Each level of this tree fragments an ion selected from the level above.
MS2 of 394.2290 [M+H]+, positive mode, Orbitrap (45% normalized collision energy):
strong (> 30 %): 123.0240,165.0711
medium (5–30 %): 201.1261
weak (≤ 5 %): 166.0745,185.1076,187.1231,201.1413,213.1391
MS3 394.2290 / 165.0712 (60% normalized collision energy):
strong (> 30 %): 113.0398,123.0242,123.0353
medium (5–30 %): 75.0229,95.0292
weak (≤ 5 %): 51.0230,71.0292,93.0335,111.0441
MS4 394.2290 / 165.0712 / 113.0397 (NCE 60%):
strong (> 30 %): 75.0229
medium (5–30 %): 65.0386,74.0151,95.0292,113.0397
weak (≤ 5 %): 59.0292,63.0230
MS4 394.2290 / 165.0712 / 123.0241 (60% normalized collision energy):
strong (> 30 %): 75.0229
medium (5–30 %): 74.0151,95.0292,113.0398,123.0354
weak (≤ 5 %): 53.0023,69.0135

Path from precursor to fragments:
C24H29FN3O+, minus C14H19N3 gives C10H10FO+, minus C4H4 gives C6H6FO+
C24H29FN3O+, minus C14H19N3 gives C10H10FO+, minus C3H6 gives C7H4FO+
Question: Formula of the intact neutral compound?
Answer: C24H28FN3O
Question: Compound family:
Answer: Carbonyl compounds
Question: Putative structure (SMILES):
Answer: CN1CCN2c3c(cccc31)C1CN(CCCC(=O)c3ccc(F)cc3)CCC12
Question: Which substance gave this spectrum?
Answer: lumateperone
